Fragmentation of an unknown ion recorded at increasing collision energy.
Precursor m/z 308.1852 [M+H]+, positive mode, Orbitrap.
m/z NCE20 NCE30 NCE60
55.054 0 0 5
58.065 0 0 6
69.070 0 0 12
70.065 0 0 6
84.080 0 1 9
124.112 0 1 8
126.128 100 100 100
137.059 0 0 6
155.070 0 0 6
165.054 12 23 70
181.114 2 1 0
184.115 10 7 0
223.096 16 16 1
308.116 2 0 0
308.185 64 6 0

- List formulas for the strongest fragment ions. 223.096 C12H15O4+, 165.054 C9H9O3+, 126.128 C8H16N+, 69.070 C5H9+
- Which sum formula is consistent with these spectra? C17H25NO4
- Report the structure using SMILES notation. COc1ccc(C(=O)OC(C)CN2CCCCC2)cc1OC
- Proposed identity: 1-methyl-2-(1-piperidinyl)ethyl 3,4-dimethoxybenzoate
